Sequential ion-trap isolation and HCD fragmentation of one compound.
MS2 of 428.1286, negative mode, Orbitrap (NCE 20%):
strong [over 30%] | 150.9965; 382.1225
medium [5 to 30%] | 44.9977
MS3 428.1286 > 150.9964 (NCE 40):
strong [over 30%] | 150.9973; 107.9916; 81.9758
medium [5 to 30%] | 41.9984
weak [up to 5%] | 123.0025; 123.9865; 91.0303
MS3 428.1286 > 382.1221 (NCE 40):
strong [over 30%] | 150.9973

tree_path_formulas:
C21H22N3O5S- -(C15H19NO4)-> C6H3N2OS-
C21H22N3O5S- -(CH2O2)-> C20H20N3O3S-
Ionization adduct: [M+HCOO]-. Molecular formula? C20H21N3O3S. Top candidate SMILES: O=C(NCCn1cnc2ccsc2c1=O)C1(c2ccccc2)CCOCC1.
